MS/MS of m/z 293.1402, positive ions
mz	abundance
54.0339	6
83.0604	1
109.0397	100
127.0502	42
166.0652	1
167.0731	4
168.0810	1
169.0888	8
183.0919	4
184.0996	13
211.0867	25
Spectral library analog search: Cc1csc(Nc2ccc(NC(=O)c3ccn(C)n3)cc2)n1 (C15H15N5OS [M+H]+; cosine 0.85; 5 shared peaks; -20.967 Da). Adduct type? [M+H]+. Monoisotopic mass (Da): 292.1324. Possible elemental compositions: C17H16N4O (+1.8 ppm), C14H17FN4O2 (-2.2 ppm), C13H21FO6 (+2.4 ppm), C9H20N6O3S (+4.0 ppm), C16H21ClN2O (-4.5 ppm); 12 CHNOPSFCl formulas within 5 ppm. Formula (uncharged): C17H16N4O. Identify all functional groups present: amide; benzene ring; pyridine; pyrazole. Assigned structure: n1(C)ccc(C(=O)Nc2ccc(Cc3ccncc3)cc2)n1. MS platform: Orbitrap ID-X. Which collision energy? NCE 60.
